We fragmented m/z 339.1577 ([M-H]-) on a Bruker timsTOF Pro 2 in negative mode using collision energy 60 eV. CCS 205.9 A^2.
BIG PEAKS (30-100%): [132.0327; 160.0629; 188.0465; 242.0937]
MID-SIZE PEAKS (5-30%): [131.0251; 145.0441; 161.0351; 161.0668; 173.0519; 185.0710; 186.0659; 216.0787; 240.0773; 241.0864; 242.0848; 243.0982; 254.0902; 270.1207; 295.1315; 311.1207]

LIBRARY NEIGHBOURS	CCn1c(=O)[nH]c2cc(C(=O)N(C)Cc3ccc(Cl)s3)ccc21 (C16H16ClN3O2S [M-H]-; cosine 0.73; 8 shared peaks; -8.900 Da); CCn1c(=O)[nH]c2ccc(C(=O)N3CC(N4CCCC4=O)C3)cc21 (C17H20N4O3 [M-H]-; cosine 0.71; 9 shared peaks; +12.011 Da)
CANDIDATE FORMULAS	C17H20N6O2 (+0.6 ppm), C14H29FN2O2S2 (-1.4 ppm), C16H24F4O3 (-3.5 ppm); 45 CHNOPSFCl formulas within 10 ppm
FORMULA	C17H20N6O2
PRECURSOR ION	C17H19N6O2-
FRAGMENTS	295.1315 C15H15N6O-; 242.0937 C13H12N3O2-; 240.0773 C13H10N3O2-; 216.0787 C11H10N3O2-; 188.0465 C9H6N3O2-; 186.0659 C10H8N3O-; 161.0351 C8H5N2O2-; 131.0251 C7H3N2O-
SMILES	O=c1[nH]c2cc(C(=O)N3CCC(n4cncn4)CC3)ccc2n1CC
NAME	1-ethyl-5-[4-(1H-1,2,4-triazol-1-yl)piperidine-1-carbonyl]-2,3-dihydro-1H-1,3-benzodiazol-2-one
